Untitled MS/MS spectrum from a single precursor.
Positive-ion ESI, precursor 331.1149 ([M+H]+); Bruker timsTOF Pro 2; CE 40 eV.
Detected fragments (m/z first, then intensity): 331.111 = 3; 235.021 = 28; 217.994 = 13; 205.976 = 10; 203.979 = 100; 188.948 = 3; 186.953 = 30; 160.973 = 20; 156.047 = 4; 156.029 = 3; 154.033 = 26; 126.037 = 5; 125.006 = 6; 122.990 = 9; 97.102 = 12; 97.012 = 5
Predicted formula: C14H22N2O3S2. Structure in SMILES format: Cc1cc(S(N)(=O)=O)sc1C(=O)N(C)CC1CCCCC1. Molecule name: N-(cyclohexylmethyl)-N,3-dimethyl-5-sulfamoylthiophene-2-carboxamide.
